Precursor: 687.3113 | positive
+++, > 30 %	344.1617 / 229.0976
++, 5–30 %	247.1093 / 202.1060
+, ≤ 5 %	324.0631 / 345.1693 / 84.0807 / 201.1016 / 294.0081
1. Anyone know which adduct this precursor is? [2M+H]+
2. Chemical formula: C18H21N3O4
3. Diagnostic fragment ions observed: 84.0807 = tetrahydropyridinium (piperidine type)
4. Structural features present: carboxylic acid, amide, benzene ring, piperidine, pyrrolidine
5. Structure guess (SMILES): O=C(O)C1CCCN1C(=O)C1CCN(c2nc3ccccc3o2)CC1
6. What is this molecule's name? 1-[1-(1,3-benzoxazol-2-yl)piperidine-4-carbonyl]pyrrolidine-2-carboxylic acid
7. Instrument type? Bruker timsTOF Pro 2
8. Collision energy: 60 eV
9. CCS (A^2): 245.2
